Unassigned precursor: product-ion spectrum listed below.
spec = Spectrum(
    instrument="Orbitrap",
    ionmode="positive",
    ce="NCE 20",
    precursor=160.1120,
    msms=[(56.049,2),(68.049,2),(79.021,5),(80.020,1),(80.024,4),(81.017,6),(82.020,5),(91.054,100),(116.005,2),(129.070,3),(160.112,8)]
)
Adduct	[M+H]+
Formula	C11H13N
Groups	tertiary amine; benzene ring; alkyne
Name	pargyline
Smiles	C#CCN(C)Cc1ccccc1
